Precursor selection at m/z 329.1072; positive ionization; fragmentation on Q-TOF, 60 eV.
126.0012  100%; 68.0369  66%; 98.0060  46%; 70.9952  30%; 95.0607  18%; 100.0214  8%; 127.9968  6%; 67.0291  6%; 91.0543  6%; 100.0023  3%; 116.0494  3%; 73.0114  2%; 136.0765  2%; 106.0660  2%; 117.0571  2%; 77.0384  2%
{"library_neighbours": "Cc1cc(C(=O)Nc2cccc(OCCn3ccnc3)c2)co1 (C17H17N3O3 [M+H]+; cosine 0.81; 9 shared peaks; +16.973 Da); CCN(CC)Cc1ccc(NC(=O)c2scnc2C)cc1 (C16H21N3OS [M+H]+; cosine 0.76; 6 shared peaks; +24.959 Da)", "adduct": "[M+H]+", "formula": "C16H16N4O2S", "fragments": "126.0012 C5H4NOS+; 100.0214 C4H6NS+; 98.0060 C4H4NS+; 95.0607 C5H7N2+; 91.0543 C7H7+; 68.0369 C3H4N2+; 67.0291 C3H3N2+", "smiles": "Cc1ncsc1C(=O)Nc1cccc(OCCn2ccnc2)c1"}
